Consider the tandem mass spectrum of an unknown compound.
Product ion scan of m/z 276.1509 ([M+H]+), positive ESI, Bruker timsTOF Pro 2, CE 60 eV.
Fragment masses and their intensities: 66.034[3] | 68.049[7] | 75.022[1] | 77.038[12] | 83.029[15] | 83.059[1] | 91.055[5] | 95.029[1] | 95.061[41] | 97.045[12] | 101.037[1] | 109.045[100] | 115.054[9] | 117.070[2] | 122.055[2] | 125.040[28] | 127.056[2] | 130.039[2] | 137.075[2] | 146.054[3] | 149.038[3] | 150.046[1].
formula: C15H18FN3O
smiles: Cc1n[nH]cc1CNC1CCCOc2ccc(F)cc21
name: 7-fluoro-N-[(3-methyl-1H-pyrazol-4-yl)methyl]-2,3,4,5-tetrahydro-1-benzoxepin-5-amine
